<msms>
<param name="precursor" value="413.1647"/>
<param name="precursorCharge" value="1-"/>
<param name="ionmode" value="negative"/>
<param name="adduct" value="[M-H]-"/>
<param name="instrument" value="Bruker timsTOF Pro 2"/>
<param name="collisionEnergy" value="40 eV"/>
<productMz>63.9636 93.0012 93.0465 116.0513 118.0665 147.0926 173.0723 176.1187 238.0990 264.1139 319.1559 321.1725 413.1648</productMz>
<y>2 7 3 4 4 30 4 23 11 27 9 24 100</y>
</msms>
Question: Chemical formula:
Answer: C21H26N4O3S
Question: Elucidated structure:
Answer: CCS(=O)(=O)N1CCC(Nc2ncccc2C(=O)N2CCc3ccccc32)CC1
